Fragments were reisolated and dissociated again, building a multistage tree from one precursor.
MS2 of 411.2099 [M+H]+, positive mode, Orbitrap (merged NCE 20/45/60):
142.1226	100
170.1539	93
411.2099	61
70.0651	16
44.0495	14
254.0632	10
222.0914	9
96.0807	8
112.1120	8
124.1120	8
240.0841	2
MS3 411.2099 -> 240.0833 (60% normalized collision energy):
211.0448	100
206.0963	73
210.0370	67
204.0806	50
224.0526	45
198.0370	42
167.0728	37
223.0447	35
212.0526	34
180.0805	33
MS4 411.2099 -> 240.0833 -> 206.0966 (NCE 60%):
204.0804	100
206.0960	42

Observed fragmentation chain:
C24H31N2O2S+ -(C9H17NO2)-> C15H14NS+ -(H2S)-> C15H12N+
formula	C24H30N2O2S
name	Piperacetazine
smiles	c12ccccc1Sc1ccc(C(C)=O)cc1N2CCCN1CCC(CCO)CC1
